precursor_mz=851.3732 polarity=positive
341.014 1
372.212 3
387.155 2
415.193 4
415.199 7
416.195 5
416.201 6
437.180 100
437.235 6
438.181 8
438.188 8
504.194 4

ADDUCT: [2M+Na]+
FORMULA: C21H26N4O5
INSTRUMENT: Bruker timsTOF Pro 2
COLLISION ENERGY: 40 eV
CCS: 273.4
